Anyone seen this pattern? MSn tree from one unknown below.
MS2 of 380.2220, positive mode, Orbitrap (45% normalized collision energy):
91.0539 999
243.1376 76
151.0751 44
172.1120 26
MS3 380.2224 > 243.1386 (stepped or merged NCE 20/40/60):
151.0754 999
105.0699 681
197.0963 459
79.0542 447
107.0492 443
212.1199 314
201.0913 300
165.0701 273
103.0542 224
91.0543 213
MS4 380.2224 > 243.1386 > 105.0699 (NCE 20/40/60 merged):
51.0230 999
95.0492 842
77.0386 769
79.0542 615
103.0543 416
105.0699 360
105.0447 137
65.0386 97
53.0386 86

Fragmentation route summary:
C24H30NO3+ -(C8H11NO)-> C16H19O2+ -(C8H10O2)-> C8H9+
adduct: [M+H]+
formula: C24H29NO3
smiles: COc1cc2c(cc1OC)C(=O)C(CC1CCN(Cc3ccccc3)CC1)C2
name: donepezil
